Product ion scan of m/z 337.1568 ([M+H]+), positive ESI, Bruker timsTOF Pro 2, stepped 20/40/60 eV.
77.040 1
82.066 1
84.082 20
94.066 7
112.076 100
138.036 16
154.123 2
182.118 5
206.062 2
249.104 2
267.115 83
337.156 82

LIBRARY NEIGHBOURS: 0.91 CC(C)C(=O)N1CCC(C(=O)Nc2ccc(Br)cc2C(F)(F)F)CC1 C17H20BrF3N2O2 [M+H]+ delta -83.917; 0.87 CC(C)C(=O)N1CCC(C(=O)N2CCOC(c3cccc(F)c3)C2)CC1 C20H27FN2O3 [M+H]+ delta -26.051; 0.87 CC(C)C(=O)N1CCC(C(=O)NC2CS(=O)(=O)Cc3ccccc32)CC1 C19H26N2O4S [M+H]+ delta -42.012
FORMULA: C17H21FN2O4
FRAGMENTS: 267.115 C13H16FN2O3+, 138.036 C7H5FNO+, 112.076 C6H10NO+, 84.082 C5H10N+
GROUPS: carboxylic acid; amide; benzene ring; piperidine; aryl fluoride
SMILES: CC(C)C(=O)N1CCC(C(=O)Nc2ccc(C(=O)O)cc2F)CC1
